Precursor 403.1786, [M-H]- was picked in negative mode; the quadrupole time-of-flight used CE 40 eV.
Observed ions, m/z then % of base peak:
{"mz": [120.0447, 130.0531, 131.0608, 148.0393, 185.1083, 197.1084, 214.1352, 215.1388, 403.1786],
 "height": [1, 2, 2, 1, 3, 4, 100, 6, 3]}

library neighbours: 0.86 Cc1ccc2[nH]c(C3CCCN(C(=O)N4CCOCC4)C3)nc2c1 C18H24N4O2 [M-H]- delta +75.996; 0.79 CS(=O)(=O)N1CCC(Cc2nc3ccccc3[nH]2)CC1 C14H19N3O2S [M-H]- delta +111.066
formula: C23H24N4O3
fragments: 214.1352 C13H16N3-, 197.1084 C13H13N2-, 185.1083 C12H13N2-
smiles: O=C(CN1C(=O)COc2ccccc21)N1CCC(Cc2nc3ccccc3[nH]2)CC1
